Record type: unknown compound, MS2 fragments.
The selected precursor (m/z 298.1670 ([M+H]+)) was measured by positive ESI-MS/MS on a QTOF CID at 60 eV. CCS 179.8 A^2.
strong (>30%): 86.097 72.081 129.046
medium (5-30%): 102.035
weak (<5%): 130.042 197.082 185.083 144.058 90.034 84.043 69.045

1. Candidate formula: C16H19N5O
2. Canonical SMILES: N#Cc1cccc(-c2nnc(C)n2CC(=O)N(CC)CC)c1
